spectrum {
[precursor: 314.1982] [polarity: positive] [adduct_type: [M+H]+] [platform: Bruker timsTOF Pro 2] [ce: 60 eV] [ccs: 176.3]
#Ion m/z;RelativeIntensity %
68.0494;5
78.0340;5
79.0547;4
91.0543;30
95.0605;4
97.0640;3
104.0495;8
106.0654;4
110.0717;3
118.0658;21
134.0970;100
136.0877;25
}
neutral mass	313.1903
precursor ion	C17H24N5O+
fragments	136.0877 C7H10N3+; 134.0970 C9H12N+; 118.0658 C8H8N+; 104.0495 C7H6N+; 91.0543 C7H7+
diagnostic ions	91.0543 = benzyl/tropylium
formula	C17H23N5O
rdbe	9
groups	amide; secondary amine; benzene ring
name	N,N-dimethyl-2-({2-methyl-5H,6H,7H,8H-[1,2,4]triazolo[1,5-a]pyridin-6-yl}amino)-2-phenylacetamide
smiles	Cc1nc2n(n1)CC(NC(C(=O)N(C)C)c1ccccc1)CC2
